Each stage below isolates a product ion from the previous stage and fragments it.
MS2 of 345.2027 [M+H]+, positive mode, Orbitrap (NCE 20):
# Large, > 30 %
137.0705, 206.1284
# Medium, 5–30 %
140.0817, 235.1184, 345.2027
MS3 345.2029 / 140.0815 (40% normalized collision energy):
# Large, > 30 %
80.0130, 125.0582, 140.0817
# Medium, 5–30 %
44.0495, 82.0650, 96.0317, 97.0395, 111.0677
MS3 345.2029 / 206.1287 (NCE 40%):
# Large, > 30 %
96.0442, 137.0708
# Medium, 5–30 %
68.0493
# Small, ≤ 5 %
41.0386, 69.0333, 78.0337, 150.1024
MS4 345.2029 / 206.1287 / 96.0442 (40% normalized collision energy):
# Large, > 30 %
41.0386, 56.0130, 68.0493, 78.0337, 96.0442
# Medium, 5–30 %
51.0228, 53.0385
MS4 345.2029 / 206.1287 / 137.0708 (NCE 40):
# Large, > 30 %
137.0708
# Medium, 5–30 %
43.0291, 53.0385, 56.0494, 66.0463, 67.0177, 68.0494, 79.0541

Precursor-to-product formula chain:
C17H25N6O2+, minus C11H15N3O gives C6H10N3O+
C17H25N6O2+, minus C6H9N3O gives C11H16N3O+, minus C6H10N2 gives C5H6NO+
C17H25N6O2+, minus C6H9N3O gives C11H16N3O+, minus C4H7N gives C7H9N2O+
Formula: C17H24N6O2
Smiles: c1(C(=O)N2CCC(Oc3ccc(N(C)C)nn3)C2)c(C)nn(C)c1C
